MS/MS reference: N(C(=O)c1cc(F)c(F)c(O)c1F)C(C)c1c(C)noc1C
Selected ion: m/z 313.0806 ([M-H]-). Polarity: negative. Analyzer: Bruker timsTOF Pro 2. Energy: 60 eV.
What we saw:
(127.0005, 1000) [C6HF2O-],(147.0068, 663) [C6H2F3O-],(78.9999, 568),(99.0058, 514),(145.9987, 344) [C6HF3O-],(172.0019, 270) [C7HF3NO-],(118.0040, 202) [C5HF3-],(106.9941, 198)
CCS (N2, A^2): 171.2
